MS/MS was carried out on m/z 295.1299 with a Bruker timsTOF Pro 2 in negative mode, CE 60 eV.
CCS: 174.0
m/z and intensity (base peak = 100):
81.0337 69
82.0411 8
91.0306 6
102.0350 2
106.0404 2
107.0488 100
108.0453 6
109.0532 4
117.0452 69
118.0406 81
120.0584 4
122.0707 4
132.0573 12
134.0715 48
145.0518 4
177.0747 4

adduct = [M-H]-
formula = C15H16N6O
smiles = c1cccn2cc(C(=O)N3CCCCC3c3nc[nH]n3)nc12
